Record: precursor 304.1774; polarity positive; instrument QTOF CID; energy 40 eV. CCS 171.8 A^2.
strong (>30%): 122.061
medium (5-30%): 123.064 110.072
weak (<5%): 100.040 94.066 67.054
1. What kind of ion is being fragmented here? [M+H]+
2. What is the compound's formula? C15H21N5O2
3. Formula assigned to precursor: C15H22N5O2+
4. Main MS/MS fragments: 122.061 C7H8NO+; 110.072 C5H8N3+; 94.066 C6H8N+
5. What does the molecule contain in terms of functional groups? amide; methoxy; pyrrolidine
6. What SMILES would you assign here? COC1CC(c2nc(C)n[nH]2)N(C(=O)c2ccc(C)n2C)C1
